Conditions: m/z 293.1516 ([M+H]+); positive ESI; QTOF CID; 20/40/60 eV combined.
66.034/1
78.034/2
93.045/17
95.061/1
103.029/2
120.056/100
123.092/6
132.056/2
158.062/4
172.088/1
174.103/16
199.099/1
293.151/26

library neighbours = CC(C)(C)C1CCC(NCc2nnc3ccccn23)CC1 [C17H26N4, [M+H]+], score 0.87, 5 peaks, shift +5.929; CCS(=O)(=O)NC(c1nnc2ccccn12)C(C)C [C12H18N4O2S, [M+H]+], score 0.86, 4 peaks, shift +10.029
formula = C16H16N6
groups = nitrile; pyridine
smiles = C(C)(C)C(Nc1ccc(C#N)cn1)c1nnc2ccccn12
